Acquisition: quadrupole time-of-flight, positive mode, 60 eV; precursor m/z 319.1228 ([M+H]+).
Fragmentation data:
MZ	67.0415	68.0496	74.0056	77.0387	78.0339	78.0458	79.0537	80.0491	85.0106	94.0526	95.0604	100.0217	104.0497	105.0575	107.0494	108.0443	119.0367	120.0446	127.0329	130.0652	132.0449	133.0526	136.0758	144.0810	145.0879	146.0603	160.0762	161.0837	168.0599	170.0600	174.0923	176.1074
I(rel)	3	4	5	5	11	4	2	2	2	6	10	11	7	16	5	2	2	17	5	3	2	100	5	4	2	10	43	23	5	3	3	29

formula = C15H18N4O2S
smiles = COc1ccccc1N1CCCC(Nc2nc(C)ns2)C1=O
